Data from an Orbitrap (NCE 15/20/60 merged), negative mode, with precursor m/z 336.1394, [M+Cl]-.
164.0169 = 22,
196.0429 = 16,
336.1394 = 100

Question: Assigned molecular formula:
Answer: C15H27NO3S
Question: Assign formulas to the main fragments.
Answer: 196.0429 C9H10NO2S-
Question: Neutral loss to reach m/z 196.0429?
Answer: C6H17ClO
Question: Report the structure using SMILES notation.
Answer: C1(CCCC)CCC(C(=O)NC2CCS(=O)(=O)C2)CC1
